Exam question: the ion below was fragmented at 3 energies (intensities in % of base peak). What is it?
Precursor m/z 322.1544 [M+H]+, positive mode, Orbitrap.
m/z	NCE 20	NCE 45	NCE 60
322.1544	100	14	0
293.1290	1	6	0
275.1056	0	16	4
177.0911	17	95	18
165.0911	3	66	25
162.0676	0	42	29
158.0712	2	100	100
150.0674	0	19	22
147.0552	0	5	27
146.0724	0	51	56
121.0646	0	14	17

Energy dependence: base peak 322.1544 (C19H20N3O2+) at low CE -> 158.0712 (C9H8N3+) at high CE.
Annotate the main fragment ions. 177.0911 C11H13O2+, 165.0911 C10H13O2+, 162.0676 C10H10O2+, 158.0712 C9H8N3+, 150.0674 C9H10O2+, 121.0646 C8H9O+. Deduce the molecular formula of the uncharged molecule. C19H19N3O2. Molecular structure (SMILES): COc1cc2c(cc1OC)CN(c1cnc3ccccc3n1)CC2.
